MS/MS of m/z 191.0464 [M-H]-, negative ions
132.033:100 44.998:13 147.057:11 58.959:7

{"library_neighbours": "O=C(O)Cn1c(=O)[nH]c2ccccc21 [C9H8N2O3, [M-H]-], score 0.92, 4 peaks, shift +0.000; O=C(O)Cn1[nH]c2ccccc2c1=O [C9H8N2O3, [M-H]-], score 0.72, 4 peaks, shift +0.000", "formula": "C9H8N2O3", "fragments": "147.057 C8H7N2O-; 132.033 C7H4N2O-; 44.998 CHO2-", "smiles": "Cn1c(=O)[nH]c2ccc(C(=O)O)cc21", "instrument": "Orbitrap ID-X", "collision_energy": "60% (normalized)"}
